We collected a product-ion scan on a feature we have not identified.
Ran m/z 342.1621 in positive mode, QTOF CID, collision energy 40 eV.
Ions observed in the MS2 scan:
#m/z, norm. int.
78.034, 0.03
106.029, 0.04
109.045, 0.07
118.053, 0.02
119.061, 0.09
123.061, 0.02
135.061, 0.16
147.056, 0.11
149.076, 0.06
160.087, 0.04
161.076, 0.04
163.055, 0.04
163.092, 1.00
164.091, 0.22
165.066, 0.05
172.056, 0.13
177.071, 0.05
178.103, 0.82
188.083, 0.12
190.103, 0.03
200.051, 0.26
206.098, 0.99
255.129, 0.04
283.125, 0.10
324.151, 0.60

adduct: [M+H]+
neutral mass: 341.1540
fragments: 324.151 C19H19FN3O+, 206.098 C12H13FNO+, 178.103 C11H13FN+, 163.092 C11H12F+, 135.061 C9H8F+
neutral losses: H2O (water) to 324.151
formula: C19H20FN3O2
groups: amide, benzene ring, pyridine, pyrrolidine, aryl fluoride
smiles: CNC(=O)c1ccc(C(=O)N2CCC(C)C2c2cccc(F)c2)cn1
name: 5-[2-(3-fluorophenyl)-3-methylpyrrolidine-1-carbonyl]-N-methylpyridine-2-carboxamide
